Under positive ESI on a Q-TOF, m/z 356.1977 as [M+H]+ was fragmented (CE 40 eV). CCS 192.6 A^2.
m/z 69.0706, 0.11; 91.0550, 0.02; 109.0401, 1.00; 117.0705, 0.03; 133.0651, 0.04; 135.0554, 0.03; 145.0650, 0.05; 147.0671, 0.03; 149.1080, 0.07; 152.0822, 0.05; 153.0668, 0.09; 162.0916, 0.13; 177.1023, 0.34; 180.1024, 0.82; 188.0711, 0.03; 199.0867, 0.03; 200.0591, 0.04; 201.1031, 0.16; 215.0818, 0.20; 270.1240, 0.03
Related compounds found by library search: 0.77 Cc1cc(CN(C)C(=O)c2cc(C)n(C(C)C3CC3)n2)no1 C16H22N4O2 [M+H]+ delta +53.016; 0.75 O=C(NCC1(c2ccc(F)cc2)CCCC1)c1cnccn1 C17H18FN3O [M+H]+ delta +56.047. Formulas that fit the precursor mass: C20H25N3O3 (+2.3 ppm), C10H23F2N9O3 (+3.5 ppm), C10H23F6N7 (-4.2 ppm), C14H30ClN3O5 (+8.5 ppm), C25H25NO (-9.0 ppm); 43 CHNOPSFCl formulas within 10 ppm. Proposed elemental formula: C20H25N3O3. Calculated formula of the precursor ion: C20H26N3O3+. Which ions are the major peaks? 215.0818 C12H11N2O2+; 201.1031 C12H13N2O+; 180.1024 C10H14NO2+; 177.1023 C10H13N2O+; 109.0401 C5H5N2O+. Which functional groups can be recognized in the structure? amide; phenol; benzene ring; morpholine; pyrazole. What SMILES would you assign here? Cc1cc(C(=O)N2CCOC(c3cccc(O)c3)C2)nn1C(C)C1CC1.
